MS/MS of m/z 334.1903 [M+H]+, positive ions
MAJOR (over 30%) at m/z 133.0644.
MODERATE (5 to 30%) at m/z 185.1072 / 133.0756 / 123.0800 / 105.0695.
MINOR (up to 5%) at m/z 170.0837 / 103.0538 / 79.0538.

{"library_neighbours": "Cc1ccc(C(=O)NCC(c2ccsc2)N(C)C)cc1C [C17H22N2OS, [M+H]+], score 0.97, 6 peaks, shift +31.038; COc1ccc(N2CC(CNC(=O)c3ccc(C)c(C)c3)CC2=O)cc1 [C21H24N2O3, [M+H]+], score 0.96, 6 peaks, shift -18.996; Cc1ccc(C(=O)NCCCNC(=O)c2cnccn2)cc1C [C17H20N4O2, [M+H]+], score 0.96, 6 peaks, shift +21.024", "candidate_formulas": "C11H21F2N9O (-2.1 ppm), C13H24F5N3O (-2.8 ppm), C21H23N3O (-3.3 ppm), C14H28N3O4P (+3.8 ppm), C13H25ClFN7 (-4.1 ppm); 11 CHNOPSFCl formulas within 5 ppm", "formula": "C21H23N3O", "precursor_ion": "C21H24N3O+", "smiles": "O=C(c1ccc(C)c(C)c1)N1CCCC(c2nc3ccccc3[nH]2)C1", "instrument": "Orbitrap ID-X", "collision_energy": "NCE 60%"}
